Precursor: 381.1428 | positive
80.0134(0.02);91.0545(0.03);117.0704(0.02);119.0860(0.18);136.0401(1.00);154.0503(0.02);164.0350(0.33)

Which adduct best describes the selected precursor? [M+H]+. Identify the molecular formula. C19H19F3N2O3. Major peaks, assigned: 164.0350 C8H6NO3+; 119.0860 C9H11+. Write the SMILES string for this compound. O1CCOc2ccc(C(=O)N(CCc3ccc(C)cc3)CC(F)(F)F)nc21. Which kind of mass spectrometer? Bruker timsTOF Pro 2. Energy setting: 40 eV. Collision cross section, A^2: 175.6.
